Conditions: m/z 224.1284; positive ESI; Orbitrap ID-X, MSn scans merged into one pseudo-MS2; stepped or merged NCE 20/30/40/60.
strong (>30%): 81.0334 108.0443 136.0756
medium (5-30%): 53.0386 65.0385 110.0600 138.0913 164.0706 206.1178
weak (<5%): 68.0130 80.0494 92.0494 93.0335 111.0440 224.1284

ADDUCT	[M+H]+
FORMULA	C12H17NO3
GROUPS	amide; alcohol; benzene ring
SMILES	CCOc1ccc(NC(=O)CC(C)O)cc1
NAME	Bucetin
